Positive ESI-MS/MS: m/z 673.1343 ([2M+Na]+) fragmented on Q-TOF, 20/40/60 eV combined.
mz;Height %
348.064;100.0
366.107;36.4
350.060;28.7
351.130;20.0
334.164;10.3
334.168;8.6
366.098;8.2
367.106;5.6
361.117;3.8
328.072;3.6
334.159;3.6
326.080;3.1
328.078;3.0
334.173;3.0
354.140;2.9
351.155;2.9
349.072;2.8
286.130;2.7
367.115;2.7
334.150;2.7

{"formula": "C16H12ClN5O", "name": "3-chloro-N-({[1,2,4]triazolo[4,3-a]pyridin-3-yl}methyl)-1H-indole-2-carboxamide", "smiles": "c12ccccc1[nH]c(C(=O)NCc1nnc3ccccn13)c2Cl"}
